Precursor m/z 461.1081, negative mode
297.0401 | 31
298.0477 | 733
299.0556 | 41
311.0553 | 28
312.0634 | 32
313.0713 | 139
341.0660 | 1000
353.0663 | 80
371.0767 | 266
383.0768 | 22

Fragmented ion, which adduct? [M-H]-
Formula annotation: C22H22O11
Major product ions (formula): 371.0767 C19H15O8-; 341.0660 C18H13O7-; 298.0477 C16H10O6-
Rings/DBs: 12
Based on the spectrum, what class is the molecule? Flavonoids
Classify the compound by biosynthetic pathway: Shikimates and Phenylpropanoids / Flavonoids / Flavones
Molecular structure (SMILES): OC1C(CO)OC(c2c(O)cc3oc(-c4ccc(O)c(OC)c4)cc(=O)c3c2O)C(O)C1O
Proposed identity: Isoscoparin
It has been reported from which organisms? Isatis tinctoria, Gentiana sino-ornata, Gentiana orbicularis and others
Instrument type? Orbitrap ID-X
Collision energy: 45% (normalized)
